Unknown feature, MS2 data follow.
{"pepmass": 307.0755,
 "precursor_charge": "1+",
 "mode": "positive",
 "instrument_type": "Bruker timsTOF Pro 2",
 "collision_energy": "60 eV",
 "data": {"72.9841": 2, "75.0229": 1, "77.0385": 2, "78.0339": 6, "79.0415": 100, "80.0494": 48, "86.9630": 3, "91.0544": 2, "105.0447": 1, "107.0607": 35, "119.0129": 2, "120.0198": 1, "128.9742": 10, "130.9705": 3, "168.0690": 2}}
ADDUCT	[M+H]+
FORMULA	C14H14N2O4S
SMILES	COC(=O)c1cccc(S(=O)(=O)N(C)c2ccccn2)c1
